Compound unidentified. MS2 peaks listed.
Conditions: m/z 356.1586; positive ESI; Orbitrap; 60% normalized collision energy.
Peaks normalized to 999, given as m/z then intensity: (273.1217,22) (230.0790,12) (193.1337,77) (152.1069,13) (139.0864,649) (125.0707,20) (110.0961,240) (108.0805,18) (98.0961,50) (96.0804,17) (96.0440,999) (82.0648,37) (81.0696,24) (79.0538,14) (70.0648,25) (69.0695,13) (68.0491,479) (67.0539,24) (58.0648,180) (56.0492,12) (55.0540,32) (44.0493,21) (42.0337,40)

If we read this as [M+H]+, the neutral should be 356.1586 - 1.0073 = 355.1513 Da.
formula_candidates=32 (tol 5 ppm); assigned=C17H20F3N3O2; error=+1.6 ppm; rdbe=8
Sub-formulas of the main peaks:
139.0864 C7H11N2O+, loss of C10H10F3NO
110.0961 C7H12N+, loss of C10H9F3N2O2
96.0440 C5H6NO+, loss of C12H15F3N2O
68.0491 C4H6N+, loss of C13H15F3N2O2
58.0648 C3H8N+, loss of C14H13F3N2O2
Q: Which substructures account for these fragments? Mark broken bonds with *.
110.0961 *CC1CCCN(C*)C1
96.0440 *Cc1cc(C)no1
Verdict: Cc1cc(CN2CCCC(COc3ncccc3C(F)(F)F)C2)on1 (formula C17H20F3N3O2).
